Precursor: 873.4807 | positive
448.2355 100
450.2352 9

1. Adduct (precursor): [2M+Na]+
2. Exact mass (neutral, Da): 425.2461
3. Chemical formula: C20H35N5O3S
4. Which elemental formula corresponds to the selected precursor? C40H70N10NaO6S2+
5. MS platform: Bruker timsTOF Pro 2
6. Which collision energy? 60 eV
7. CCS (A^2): 284.0
